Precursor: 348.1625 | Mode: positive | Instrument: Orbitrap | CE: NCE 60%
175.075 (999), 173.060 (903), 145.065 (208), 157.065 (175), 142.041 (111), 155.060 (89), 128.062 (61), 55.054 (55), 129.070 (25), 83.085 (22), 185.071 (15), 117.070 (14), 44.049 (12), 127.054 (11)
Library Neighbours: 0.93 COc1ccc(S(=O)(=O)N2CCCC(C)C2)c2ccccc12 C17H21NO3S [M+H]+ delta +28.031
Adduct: [M+H]+
Neutral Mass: 347.1555
Candidate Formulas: C19H25NO3S (-0.8 ppm), C16H23F2NO5 (+2.3 ppm), C12H25N7OS2 (-2.8 ppm); 25 CHNOPSFCl formulas within 5 ppm
Formula: C19H25NO3S
Precursor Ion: C19H26NO3S+
Fragments: 157.065 C11H9O+, 145.065 C10H9O+, 142.041 C10H6O+
Groups: methoxy; sulfonamide; benzene ring
Name: N-cyclohexyl-N-ethyl-4-methoxynaphthalene-1-sulfonamide
Smiles: CCN(C1CCCCC1)S(=O)(=O)c1ccc(OC)c2ccccc12
